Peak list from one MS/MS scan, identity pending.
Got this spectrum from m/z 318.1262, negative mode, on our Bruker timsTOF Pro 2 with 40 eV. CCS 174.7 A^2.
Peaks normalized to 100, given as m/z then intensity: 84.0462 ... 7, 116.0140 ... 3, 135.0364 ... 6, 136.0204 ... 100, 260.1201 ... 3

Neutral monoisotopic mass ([M-H]-): 318.1262 + 1.0073 = 319.1335 Da
Mass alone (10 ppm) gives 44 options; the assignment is C16H18FN3O3, error +0.8 ppm, RDBE 9.
Formulas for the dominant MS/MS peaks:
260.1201 C14H15FN3O-, loss of C2H2O2
136.0204 C7H3FNO-, loss of C9H14N2O2
84.0462 C4H6NO-, loss of C12H11FN2O2
Fragment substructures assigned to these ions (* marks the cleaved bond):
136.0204 *Oc1ccc(C#N)c(F)c1
84.0462 *N1CCCC1=O
What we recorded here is 2-(4-cyano-3-fluorophenoxy)-N-[3-(2-oxopyrrolidin-1-yl)propyl]acetamide, with formula C16H18FN3O3 and SMILES N#Cc1ccc(OCC(=O)NCCCN2CCCC2=O)cc1F.
